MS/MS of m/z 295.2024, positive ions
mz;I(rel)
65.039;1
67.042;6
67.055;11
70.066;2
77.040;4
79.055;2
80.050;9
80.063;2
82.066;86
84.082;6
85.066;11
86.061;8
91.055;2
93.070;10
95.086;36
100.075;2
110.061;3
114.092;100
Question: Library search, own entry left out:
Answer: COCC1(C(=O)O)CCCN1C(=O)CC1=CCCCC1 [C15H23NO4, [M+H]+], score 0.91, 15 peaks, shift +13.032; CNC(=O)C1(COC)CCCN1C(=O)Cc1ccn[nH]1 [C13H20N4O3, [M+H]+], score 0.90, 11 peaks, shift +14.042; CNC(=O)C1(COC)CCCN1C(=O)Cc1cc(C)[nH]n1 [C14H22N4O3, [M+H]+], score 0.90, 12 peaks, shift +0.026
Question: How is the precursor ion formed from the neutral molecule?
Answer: [M+H]+
Question: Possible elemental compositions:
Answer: C16H26N2O3 (+2.7 ppm), C15H31ClO3 (-3.6 ppm), C9H23FN8O2 (+7.9 ppm); 14 CHNOPSFCl formulas within 10 ppm
Question: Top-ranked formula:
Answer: C16H26N2O3
Question: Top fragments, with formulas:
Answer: 114.092 C6H12NO+; 95.086 C7H11+; 93.070 C7H9+; 86.061 C4H8NO+; 85.066 C5H9O+; 82.066 C5H8N+; 80.050 C5H6N+; 67.055 C5H7+
Question: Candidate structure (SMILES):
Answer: CNC(=O)C1(COC)CCCN1C(=O)CC1=CCCCC1
Question: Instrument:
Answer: Bruker timsTOF Pro 2
Question: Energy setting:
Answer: 60 eV
Question: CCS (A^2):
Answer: 169.6
